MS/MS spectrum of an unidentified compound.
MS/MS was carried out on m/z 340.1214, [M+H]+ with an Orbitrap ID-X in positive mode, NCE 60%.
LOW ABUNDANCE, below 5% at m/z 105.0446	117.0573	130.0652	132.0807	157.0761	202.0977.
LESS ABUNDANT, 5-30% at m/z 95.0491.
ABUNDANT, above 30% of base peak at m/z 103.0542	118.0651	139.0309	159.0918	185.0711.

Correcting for [M+H]+, the parent compound comes out at 340.1214 - 1.0073 = 339.1141 Da.
formula_candidates=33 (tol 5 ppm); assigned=C19H18ClN3O; error=+0.8 ppm; rdbe=12
Sub-formulas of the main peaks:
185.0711 C11H9N2O+, loss of C8H10ClN
159.0918 C10H11N2+, loss of C9H8ClNO
139.0309 C8H8Cl+, loss of C11H11N3O
118.0651 C8H8N+, loss of C11H11ClN2O
103.0542 C8H7+, loss of C11H12ClN3O
Solution: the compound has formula C19H18ClN3O and SMILES Cc1c(C(=O)NC(C)c2ccc(Cl)cc2)cnn1-c1ccccc1.
